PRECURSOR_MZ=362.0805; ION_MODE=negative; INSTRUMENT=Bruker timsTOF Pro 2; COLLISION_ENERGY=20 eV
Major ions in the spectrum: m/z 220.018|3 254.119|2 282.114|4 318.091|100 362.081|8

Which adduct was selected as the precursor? [M-H]-
Candidate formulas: C17H10FN7O2 (-0.6 ppm), C18H18ClNO5 (+1.2 ppm), C14H16F3N3O3S (+3.7 ppm), C12H20ClF2NO7 (-5.1 ppm), C13H16ClF2N5O3 (-8.8 ppm); 110 CHNOPSFCl formulas within 10 ppm
Which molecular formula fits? C18H18ClNO5
Which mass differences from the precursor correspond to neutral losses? CO2 (carbon dioxide) to 318.091
Structural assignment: O=C(O)c1ccc(C(=O)NCC2(c3ccccc3Cl)CCOCC2)o1
